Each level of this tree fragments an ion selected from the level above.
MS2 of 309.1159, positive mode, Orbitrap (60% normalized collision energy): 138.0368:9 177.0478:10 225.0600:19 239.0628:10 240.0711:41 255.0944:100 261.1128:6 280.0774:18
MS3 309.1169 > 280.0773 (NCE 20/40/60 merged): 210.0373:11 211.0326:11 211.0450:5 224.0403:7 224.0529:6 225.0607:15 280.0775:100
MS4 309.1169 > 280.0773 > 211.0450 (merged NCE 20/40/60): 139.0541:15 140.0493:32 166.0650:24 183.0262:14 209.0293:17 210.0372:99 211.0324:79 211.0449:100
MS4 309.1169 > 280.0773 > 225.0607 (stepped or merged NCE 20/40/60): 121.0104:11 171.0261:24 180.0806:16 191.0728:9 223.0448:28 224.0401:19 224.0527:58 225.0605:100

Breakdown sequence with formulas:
C17H17N4S+ -(C2H5)-> C15H12N4S+ -(C2H3N3)-> C13H9NS+
C17H17N4S+ -(C2H5)-> C15H12N4S+ -(CHN3)-> C14H11NS+
Precursor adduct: [M+H]+
Predicted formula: C17H16N4S
State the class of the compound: Organoheterocyclic compounds > Thienodiazepines
Give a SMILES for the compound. CCc1cc2c(s1)-n1c(C)nnc1CN=C2c1ccccc1
Which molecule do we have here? Deschloroetizolam
